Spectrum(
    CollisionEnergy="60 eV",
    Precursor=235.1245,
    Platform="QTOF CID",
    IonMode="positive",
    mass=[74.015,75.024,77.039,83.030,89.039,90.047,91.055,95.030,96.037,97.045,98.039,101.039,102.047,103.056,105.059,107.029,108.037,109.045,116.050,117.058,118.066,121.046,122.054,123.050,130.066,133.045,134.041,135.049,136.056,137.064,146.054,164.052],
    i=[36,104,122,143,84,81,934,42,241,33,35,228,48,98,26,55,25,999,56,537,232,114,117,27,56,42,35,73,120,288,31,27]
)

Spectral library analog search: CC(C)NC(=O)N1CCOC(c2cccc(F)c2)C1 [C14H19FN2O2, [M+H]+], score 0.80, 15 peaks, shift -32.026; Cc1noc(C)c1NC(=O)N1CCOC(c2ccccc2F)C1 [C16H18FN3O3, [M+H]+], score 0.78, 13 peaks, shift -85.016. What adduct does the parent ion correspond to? [M+H-CH3OH]+. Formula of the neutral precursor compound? C14H19FN2O2. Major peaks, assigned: 137.064 C8H8FN+; 136.056 C8H7FN+; 135.049 C8H6FN+; 122.054 C8H7F+; 121.046 C8H6F+; 116.050 C8H6N+; 109.045 C7H6F+; 96.037 C6H5F+. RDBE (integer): 6. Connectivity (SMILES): COCc1cc(CNC(=O)NCC2CC2)ccc1F.
